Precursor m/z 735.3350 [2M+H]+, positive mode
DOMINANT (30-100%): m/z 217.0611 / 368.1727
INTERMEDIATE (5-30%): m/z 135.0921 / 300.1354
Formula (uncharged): C19H21N5O3
Product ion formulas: 368.1727 C19H22N5O3+, 217.0611 C11H9N2O3+, 135.0921 C8H11N2+
Structure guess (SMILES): Cc1nc(COc2cccc(C(=O)N3CCCCC3c3cn[nH]c3)c2)no1
Instrument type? Bruker timsTOF Pro 2
Collision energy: stepped 20/40/60 eV
Collision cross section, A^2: 261.9
